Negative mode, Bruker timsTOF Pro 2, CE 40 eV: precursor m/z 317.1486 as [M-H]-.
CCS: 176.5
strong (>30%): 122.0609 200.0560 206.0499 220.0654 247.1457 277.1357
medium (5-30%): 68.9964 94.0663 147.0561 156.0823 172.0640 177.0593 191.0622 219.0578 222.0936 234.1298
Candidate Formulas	C15H21F3N2O2 (+1.1 ppm), C13H18N8O2 (+1.9 ppm), C12H22F4N2O3 (-2.4 ppm), C9H23FN4O7 (+2.5 ppm), C20H24ClF (+2.6 ppm); 33 CHNOPSFCl formulas within 10 ppm
Formula	C15H21F3N2O2
Smiles	CCc1cc(C(=O)NC(CC(C)(C)C)C(F)(F)F)cc(=O)[nH]1
